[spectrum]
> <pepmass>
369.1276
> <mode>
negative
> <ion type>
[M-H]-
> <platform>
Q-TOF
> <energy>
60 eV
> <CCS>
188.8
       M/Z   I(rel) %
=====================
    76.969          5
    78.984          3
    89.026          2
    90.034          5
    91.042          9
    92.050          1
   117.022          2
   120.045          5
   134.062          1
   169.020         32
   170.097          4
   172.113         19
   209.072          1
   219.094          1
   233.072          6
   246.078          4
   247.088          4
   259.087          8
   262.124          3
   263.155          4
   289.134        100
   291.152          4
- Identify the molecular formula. C20H22N2O3S
- Anyone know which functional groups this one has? amide; aniline nitrogen; sulfonamide; benzene ring
- Which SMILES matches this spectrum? CS(=O)(=O)Nc1cccc(C(=O)N2CC3(CCCC3)c3ccccc32)c1
